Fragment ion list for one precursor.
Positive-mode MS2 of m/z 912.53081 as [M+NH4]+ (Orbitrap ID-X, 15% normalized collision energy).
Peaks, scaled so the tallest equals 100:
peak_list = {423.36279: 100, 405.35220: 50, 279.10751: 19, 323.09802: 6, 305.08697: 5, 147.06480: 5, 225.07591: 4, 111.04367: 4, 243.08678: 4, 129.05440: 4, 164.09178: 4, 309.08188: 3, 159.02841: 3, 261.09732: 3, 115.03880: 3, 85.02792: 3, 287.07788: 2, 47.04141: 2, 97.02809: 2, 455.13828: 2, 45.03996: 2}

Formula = C47H74O16
Smiles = CC1OC(OC2C(O)C(C(=O)O)OC(OC3CCC4(C)C(CCC5(C)C4C=CC4=C6CC(C)(C)CC(O)C6(C)CCC45C)C3(C)C)C2OC2OCC(O)C(O)C2O)C(O)C(O)C1O
Name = challenge-149
